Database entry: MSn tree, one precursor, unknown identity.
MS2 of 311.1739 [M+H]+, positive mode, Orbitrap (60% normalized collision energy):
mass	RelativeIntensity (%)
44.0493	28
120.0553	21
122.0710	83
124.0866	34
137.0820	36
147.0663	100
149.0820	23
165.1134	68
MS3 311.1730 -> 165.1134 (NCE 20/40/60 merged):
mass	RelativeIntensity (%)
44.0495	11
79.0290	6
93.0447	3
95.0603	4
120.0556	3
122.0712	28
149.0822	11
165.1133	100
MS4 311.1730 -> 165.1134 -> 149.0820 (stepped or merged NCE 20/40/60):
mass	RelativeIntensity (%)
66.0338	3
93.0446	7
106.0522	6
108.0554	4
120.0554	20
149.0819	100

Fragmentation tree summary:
C15H19N8+ -(C7H6N4)-> C8H13N4+ -(CH4)-> C7H9N4+
formula: C15H18N8
smiles: CN(C)c1ccc(N2CCN(c3nccnc3C#N)CC2)nn1
name: 3-{4-[6-(dimethylamino)pyridazin-3-yl]piperazin-1-yl}pyrazine-2-carbonitrile
